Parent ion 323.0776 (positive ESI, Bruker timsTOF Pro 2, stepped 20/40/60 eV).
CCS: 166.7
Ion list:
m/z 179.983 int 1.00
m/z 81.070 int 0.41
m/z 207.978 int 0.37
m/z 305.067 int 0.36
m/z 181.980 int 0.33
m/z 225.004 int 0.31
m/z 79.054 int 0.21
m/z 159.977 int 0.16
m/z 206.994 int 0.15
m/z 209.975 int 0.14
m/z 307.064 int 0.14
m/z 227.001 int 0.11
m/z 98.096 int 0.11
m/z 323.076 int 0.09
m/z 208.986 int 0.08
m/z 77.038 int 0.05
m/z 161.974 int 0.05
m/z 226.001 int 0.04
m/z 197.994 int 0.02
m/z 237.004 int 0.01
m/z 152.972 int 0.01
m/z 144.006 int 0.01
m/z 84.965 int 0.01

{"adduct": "[M+H]+", "formula": "C13H14ClF3N2O2", "smiles": "O=C(NC(CO)C1CCC1)c1ncc(C(F)(F)F)cc1Cl"}
